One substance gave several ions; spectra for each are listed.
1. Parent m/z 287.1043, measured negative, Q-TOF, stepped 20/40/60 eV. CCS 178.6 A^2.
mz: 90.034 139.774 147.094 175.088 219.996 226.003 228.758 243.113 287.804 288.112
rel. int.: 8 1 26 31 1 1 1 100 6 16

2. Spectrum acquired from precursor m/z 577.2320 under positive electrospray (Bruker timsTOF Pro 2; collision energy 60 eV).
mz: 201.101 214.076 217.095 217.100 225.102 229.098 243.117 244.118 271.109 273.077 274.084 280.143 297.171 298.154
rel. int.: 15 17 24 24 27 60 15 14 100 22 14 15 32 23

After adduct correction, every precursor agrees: 288.1116 from 287.1043 as [M-H]-, 288.1124 from 577.2320 as [2M+H]+.
1. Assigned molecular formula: C15H16N2O4
2. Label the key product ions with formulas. from the [2M+H]+ precursor, 271.109 C15H15N2O3+; 229.098 C13H13N2O2+; 225.102 C14H13N2O+; 217.095 C12H13N2O2+; 201.101 C12H13N2O+
3. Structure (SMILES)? C(=O)(Nc1cccc(N2CCCC2=O)c1)C1CC1C(=O)O
